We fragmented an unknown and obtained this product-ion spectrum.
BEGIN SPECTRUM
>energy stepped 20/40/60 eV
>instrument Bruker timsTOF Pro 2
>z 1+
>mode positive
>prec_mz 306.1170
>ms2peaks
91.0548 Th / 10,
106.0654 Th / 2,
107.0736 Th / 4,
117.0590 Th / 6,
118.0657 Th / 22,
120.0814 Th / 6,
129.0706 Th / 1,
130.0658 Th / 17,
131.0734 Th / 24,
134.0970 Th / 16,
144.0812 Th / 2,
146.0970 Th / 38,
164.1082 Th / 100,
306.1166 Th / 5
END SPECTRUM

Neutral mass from [M+H]+: 306.1170 - 1.0073 = 305.1097 Da.
Candidates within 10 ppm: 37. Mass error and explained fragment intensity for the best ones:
C16H17ClFN3 +0.7 ppm, 100%
C16H19NO3S +3.8 ppm, 100%
C13H15N5O4 -8.8 ppm, 100%
On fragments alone C16H19NO3S and C13H15N5O4 are a draw. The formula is C16H19NO3S (+3.8 ppm, RDBE 8).
Key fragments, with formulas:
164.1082 C10H14NO+, loss of C6H6O2S
146.0970 C10H12N+, loss of C6H8O3S
131.0734 C9H9N+, loss of C7H11O3S
130.0658 C9H8N+, loss of C7H12O3S
118.0657 C8H8N+, loss of C8H12O3S
Candidate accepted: c1ccc(S(=O)(=O)Cc2ccccc2NCCCO)cc1, C16H19NO3S.
